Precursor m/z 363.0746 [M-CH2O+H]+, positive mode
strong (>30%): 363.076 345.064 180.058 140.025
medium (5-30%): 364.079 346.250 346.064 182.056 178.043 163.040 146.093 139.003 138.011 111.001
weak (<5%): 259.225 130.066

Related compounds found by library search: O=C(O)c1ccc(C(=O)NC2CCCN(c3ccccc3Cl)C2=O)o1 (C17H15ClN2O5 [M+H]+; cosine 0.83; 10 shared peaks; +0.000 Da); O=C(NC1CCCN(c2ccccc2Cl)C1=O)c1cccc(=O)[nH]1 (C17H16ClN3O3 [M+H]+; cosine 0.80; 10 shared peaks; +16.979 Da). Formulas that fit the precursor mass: C17H17FN4O2S2 (+0.5 ppm), C19H13ClN6O2 (-2.5 ppm), C13H18Cl2F4N4O (-3.8 ppm); 206 CHNOPSFCl formulas within 10 ppm. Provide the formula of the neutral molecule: C17H17FN4O2S2. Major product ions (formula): 345.064 C16H14FN4S2+; 180.058 C8H10N3S+; 178.043 C8H8N3S+. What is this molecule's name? 1-(3-fluoro-5-methylbenzenesulfonyl)-4-{thieno[3,2-d]pyrimidin-4-yl}piperazine. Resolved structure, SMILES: Cc1cc(F)cc(S(=O)(=O)N2CCN(c3ncnc4ccsc34)CC2)c1. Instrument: Bruker timsTOF Pro 2. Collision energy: stepped 20/40/60 eV. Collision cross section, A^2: 183.4.
